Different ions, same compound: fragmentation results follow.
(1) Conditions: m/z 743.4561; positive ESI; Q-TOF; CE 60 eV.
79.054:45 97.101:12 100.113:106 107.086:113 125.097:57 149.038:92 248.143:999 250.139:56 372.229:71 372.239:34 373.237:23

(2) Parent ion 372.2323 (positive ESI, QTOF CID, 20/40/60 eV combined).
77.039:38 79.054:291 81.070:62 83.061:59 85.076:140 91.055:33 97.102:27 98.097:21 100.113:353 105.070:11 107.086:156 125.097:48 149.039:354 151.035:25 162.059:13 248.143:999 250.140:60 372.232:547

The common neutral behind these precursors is 371.2244 from 743.4561 as [2M+H]+; 371.2250 from 372.2323 as [M+H]+.
Molecular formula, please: C18H33N3O3S. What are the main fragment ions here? from the [2M+H]+ precursor, 248.143 C10H22N3O2S+; 149.038 C4H9N2O2S+; 125.097 C8H13O+; 107.086 C8H11+; 100.113 C6H14N+. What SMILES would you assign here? C1(CCC(=O)N2CCN(S(=O)(=O)N3CCCCCC3)CC2)CCCC1. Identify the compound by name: 1-[4-(azepane-1-sulfonyl)piperazin-1-yl]-3-cyclopentylpropan-1-one.
